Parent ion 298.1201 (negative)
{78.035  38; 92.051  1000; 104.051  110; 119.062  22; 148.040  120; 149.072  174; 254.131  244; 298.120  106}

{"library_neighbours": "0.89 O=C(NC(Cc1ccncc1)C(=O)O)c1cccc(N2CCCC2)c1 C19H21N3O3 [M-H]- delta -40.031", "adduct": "[M-H]-", "candidate_formulas": "C16H17N3O3 (+1.3 ppm), C8H21N5O5S (+3.5 ppm), C12H21F3NO2P (+3.9 ppm); 32 CHNOPSFCl formulas within 10 ppm", "formula": "C16H17N3O3", "smiles": "CCc1ccnc(C(=O)NC(Cc2ccncc2)C(=O)O)c1", "name": "2-[(4-ethylpyridin-2-yl)formamido]-3-(pyridin-4-yl)propanoic acid", "instrument": "Bruker timsTOF Pro 2", "collision_energy": "20/40/60 eV combined", "ccs": "178.1"}
